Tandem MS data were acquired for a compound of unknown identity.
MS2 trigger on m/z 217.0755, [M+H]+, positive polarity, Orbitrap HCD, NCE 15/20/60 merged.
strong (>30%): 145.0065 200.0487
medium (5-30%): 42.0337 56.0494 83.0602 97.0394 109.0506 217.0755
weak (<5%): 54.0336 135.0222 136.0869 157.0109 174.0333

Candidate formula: C7H12N4O2S
Which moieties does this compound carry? primary amine; sulfonamide; pyrazole
Which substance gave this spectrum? 1-[(1-methyl-1H-pyrazol-4-yl)sulfonyl]azetidin-3-amine
Structure, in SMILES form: Cn1cc(S(=O)(=O)N2CC(N)C2)cn1
